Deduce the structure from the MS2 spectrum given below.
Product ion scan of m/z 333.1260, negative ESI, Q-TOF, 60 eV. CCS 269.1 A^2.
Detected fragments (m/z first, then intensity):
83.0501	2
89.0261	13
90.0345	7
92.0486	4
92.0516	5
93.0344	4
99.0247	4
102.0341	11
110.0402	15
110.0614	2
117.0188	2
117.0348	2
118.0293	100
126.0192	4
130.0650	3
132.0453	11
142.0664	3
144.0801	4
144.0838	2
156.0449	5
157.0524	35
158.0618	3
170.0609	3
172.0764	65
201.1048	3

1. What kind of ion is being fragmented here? [M-H]-
2. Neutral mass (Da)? 334.1329
3. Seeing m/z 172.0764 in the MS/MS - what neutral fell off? C6H8FNO3
4. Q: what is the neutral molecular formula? C17H19FN2O4
5. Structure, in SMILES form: O=C(O)c1ccc(NC(=O)C2CCCN(C(=O)C3CC3)C2)c(F)c1
